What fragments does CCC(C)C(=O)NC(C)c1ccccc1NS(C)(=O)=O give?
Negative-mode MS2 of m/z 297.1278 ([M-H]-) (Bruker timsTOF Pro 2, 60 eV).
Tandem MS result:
- strong [>30%]: 116.0509
- medium [5-30%]: 100.0777; 76.9703; 78.9862; 118.0670; 63.9629
- weak [<5%]: 92.0530; 92.0504
Ion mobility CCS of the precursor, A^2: 169.9
